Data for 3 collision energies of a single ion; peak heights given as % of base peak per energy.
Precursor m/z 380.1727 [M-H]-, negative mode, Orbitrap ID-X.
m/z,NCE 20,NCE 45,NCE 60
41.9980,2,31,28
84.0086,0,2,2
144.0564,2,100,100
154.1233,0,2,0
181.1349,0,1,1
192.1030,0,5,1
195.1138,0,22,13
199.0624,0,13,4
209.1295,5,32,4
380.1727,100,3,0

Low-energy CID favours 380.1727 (C20H22N5O3-), whereas high-energy CID favours 144.0564 (C8H6N3-).
Fragments	209.1295 C11H17N2O2-, 199.0624 C10H7N4O-, 195.1138 C10H15N2O2-, 144.0564 C8H6N3-, 41.9980 CNO-
Formula	C20H23N5O3
Smiles	CC1CC(C)CC2(C1)NC(=O)N(CC(=O)Nc1ccc3nccnc3c1)C2=O
